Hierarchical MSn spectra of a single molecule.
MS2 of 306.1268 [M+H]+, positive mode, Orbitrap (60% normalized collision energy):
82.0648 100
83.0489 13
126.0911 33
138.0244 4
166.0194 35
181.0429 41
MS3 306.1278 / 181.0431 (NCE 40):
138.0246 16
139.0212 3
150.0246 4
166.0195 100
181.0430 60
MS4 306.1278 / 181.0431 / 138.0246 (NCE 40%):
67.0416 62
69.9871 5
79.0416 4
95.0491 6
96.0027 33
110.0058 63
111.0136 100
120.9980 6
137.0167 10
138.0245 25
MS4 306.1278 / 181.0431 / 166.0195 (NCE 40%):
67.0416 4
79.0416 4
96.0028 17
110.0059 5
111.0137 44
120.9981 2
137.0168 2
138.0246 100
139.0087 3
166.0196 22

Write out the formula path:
C15H20N3O2S+, minus C7H11NO gives C8H9N2OS+, minus C2H3O gives C6H6N2S+
C15H20N3O2S+, minus C7H11NO gives C8H9N2OS+, minus CH3 gives C7H6N2OS+
Candidate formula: C15H19N3O2S
Tentative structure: COc1ccc2nc(NC(=O)CC3CCNCC3)sc2c1
